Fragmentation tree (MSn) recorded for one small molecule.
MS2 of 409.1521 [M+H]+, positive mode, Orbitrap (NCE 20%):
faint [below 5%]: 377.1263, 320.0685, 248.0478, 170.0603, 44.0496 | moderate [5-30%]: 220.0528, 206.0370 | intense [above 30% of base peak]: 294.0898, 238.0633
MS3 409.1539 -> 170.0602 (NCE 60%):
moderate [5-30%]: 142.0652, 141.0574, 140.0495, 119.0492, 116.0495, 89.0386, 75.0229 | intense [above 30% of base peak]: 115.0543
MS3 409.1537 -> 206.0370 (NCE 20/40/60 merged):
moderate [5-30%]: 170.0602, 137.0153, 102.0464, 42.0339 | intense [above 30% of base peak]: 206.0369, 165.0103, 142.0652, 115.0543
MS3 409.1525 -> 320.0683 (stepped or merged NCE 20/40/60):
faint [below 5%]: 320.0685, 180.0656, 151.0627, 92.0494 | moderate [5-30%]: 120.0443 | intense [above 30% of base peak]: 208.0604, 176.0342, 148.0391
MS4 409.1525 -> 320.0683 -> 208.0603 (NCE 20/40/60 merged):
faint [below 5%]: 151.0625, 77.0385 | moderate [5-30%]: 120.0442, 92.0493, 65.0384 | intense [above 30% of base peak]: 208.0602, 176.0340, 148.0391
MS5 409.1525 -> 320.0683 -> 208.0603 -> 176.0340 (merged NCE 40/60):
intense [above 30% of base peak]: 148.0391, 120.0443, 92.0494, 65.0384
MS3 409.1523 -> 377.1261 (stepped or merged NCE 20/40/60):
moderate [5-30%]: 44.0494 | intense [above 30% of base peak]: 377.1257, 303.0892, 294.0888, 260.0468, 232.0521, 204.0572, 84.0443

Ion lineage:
C20H26ClN2O5+ -(C9H18ClNO4)-> C11H8NO+
C20H26ClN2O5+ -(C9H17NO4)-> C11H9ClNO+
C20H26ClN2O5+ -(C4H11NO)-> C16H15ClNO4+ -(C6H5Cl)-> C10H10NO4+ -(CH4O)-> C9H6NO3+
C20H26ClN2O5+ -(CH4O)-> C19H22ClN2O4+
FORMULA: C20H25ClN2O5
CLASS: Hydropyridines
NAME: Levamlodipine
SMILES: CCOC(=O)C1=C(COCCN)NC(C)=C(C(=O)OC)C1c1ccccc1Cl
